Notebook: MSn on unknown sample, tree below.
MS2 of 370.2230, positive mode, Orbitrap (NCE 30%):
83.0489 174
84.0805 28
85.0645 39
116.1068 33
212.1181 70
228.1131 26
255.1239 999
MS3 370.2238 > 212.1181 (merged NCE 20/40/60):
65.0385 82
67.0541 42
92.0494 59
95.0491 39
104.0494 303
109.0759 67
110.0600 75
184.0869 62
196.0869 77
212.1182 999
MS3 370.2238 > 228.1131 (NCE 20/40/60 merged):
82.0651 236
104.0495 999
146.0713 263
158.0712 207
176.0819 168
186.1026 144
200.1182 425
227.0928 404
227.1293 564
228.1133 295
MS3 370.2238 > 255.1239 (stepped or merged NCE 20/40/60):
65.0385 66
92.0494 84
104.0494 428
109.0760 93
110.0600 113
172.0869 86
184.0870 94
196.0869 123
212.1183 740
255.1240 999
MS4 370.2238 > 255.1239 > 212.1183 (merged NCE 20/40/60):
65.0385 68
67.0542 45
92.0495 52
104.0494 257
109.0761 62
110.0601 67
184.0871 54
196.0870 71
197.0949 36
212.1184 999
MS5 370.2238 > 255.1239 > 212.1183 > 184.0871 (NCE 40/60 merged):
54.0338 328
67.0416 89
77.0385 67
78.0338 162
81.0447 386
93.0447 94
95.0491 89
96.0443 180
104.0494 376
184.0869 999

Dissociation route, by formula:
C20H28N5O2+ -(C7H14N2O2)-> C13H14N3+
C20H28N5O2+ -(C6H13NO)-> C14H15N4O+ -(CHNO)-> C13H14N3+ -(C2H4)-> C11H10N3+
1. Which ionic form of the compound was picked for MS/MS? [M+H]+
2. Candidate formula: C20H27N5O2
3. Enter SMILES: c1cccc(-c2n[nH]c(C3CCN(C(=O)N(C)C4CCOCC4)CC3)n2)c1
4. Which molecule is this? N-methyl-N-(oxan-4-yl)-4-(3-phenyl-1H-1,2,4-triazol-5-yl)piperidine-1-carboxamide
